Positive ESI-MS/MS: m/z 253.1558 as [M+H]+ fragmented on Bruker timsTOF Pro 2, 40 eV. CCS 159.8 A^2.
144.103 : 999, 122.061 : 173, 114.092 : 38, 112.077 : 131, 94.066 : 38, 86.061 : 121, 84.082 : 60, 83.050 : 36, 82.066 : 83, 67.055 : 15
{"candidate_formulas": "C12H25ClO3 (-2.8 ppm), C13H20N2O3 (+4.5 ppm), C11H22F2N2S (+5.3 ppm), C8H21ClN6O (+7.9 ppm), C7H21N6O2P (+8.6 ppm); 11 CHNOPSFCl formulas within 10 ppm", "formula": "C13H20N2O3", "smiles": "COC1CC(CO)N(Cc2ncc(C3CC3)o2)C1"}
